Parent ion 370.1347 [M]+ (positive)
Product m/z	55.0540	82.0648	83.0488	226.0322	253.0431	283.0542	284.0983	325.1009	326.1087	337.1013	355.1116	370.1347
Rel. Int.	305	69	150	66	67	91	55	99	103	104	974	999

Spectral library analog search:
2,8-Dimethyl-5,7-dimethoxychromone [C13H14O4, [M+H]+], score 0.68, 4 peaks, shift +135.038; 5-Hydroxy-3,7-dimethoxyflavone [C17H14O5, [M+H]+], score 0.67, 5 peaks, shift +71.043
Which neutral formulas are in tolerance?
C20H22N2O3S (+0.4 ppm), C10H20F2N8O3S (+1.4 ppm), C15H29Cl2N2O2P (+2.4 ppm); 53 CHNOPSFCl formulas within 5 ppm
Chemical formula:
C20H22N2O3S
Detected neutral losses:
CH3 (a methyl radical) to 355.1116
Ring/double-bond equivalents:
11
Tentative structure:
COc1ccc(C(C#N)=Cc2ccc(N3CCC(O)CC3)s2)cc1OC
Instrument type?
Orbitrap ID-X, MSn scans merged into one pseudo-MS2
Collision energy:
NCE 20/40/45/60 merged
